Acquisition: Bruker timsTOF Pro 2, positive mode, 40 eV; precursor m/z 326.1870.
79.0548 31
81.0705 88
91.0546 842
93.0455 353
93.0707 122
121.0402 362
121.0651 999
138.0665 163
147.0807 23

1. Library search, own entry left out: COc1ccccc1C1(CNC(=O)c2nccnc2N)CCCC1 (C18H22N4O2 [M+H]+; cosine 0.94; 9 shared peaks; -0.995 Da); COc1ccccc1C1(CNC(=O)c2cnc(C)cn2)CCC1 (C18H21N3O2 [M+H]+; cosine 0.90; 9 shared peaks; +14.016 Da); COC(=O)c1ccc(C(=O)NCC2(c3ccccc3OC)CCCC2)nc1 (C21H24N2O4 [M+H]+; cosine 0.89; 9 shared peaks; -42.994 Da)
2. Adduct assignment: [M+H]+
3. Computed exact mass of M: 325.1790
4. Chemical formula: C19H23N3O2
5. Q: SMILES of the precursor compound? COc1ccccc1C1(CNC(=O)c2cnc(C)cn2)CCCC1
